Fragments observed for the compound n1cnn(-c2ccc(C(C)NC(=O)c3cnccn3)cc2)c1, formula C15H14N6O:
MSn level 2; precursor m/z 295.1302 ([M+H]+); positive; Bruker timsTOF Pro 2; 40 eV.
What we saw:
215.0932(100%)
172.0872(45%)
146.0713(32%)
145.0765(31%)
145.0635(10%)
172.0742(9%)
295.1294(8%)
128.0496(8%)
118.0652(8%)
119.0617(7%)
81.0447(7%)
200.0694(5%)
131.0612(4%)
187.0972(4%)
211.0735(3%)
CCS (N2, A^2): 182.0
